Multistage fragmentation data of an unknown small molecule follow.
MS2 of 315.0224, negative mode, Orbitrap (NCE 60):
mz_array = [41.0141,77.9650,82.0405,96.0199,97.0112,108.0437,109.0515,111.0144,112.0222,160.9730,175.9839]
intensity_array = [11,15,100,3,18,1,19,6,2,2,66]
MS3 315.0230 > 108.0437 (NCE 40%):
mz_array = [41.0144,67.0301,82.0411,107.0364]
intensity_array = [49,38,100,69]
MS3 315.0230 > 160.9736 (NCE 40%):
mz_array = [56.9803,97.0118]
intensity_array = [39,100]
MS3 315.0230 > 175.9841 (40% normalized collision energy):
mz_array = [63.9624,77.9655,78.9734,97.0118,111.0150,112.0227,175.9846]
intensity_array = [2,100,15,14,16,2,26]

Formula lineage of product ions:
C10H11N4O4S2- -(C5H6N4O2)-> C5H5O2S2-
C10H11N4O4S2- -(C5H5N3O2)-> C5H6NO2S2-
ADDUCT	[M-H]-
FORMULA	C10H12N4O4S2
SMILES	Cc1cc(S(=O)(=O)NCCc2ncn[nH]2)sc1C(=O)O
